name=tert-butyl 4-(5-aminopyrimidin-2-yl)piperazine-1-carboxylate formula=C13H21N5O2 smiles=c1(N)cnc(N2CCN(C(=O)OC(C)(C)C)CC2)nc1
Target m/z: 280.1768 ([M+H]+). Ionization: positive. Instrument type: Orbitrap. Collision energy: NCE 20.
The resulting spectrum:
224.114  174 [C9H14N5O2+], 180.124  999 [C8H14N5+], 137.082  131 [C6H9N4+], 57.070  42 [C4H9+]
